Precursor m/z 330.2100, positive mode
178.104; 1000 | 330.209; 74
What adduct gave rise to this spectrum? [M+H]+. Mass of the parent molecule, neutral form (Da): 329.2016. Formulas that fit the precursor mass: C18H24FN5 (+3.5 ppm), C10H28FN7O2S (+5.5 ppm), C17H28FNO4 (+7.6 ppm), C15H30F3NOS (+8.2 ppm); 14 CHNOPSFCl formulas within 10 ppm. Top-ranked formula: C18H24FN5. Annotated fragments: 178.104 C11H13FN+. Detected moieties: tertiary amine, aniline nitrogen, benzene ring, piperidine, pyrrolidine, aryl fluoride. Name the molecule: 1-{[2-fluoro-6-(pyrrolidin-1-yl)phenyl]methyl}-3-(4H-1,2,4-triazol-3-yl)piperidine. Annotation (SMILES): Fc1cccc(N2CCCC2)c1CN1CCCC(c2nnc[nH]2)C1. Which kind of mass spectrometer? Bruker timsTOF Pro 2. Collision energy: 20 eV.
